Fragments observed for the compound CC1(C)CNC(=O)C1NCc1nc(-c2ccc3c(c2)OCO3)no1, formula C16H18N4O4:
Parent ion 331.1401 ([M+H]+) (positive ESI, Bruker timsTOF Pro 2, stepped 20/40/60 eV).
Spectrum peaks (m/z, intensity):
m/z 72.0808, intensity 3
m/z 84.0811, intensity 39
m/z 112.0761, intensity 3
m/z 113.1077, intensity 14
m/z 141.1027, intensity 100
m/z 163.0510, intensity 6
m/z 274.1193, intensity 3
m/z 331.1408, intensity 50
CCS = 178.1
